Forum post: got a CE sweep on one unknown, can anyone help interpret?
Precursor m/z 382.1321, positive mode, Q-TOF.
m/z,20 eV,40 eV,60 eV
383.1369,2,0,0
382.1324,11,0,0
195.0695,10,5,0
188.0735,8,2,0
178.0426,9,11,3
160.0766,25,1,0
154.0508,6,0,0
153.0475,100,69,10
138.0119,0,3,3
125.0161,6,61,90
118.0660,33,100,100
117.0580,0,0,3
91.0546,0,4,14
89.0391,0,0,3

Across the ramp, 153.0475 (C9H10Cl+) is the base peak at the low end and 118.0660 (C8H8N+) at the high end.
adduct: [M+H]+
fragments: 160.0766 C10H10NO+; 153.0475 C9H10Cl+; 125.0161 C7H6Cl+; 118.0660 C8H8N+; 91.0546 C7H7+
formula: C21H20ClN3O2
smiles: CC(=O)N1c2ccccc2CC1c1nc(C(C)(C)c2ccc(Cl)cc2)no1
